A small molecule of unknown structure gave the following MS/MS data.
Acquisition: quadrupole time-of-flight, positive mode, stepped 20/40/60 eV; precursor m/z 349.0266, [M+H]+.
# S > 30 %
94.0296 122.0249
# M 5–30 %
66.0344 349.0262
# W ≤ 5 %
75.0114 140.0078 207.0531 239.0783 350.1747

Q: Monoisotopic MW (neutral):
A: 348.0181
Q: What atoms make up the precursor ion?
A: C15H11Cl2N4O2+
Q: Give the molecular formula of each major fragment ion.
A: 75.0114 C5HN+; 66.0344 C4H4N+
Q: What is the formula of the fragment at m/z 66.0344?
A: C4H4N+
Q: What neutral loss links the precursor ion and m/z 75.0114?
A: C10H10Cl2N3O2
Q: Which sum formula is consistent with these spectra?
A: C15H10Cl2N4O2
Q: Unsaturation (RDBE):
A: 12
Q: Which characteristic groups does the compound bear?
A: amide, benzene ring, pyridine, pyrazole, aryl chloride
Q: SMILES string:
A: c1c(Cl)cc(Cl)cc1-c1cc(NC(=O)c2cccc(=O)[nH]2)n[nH]1
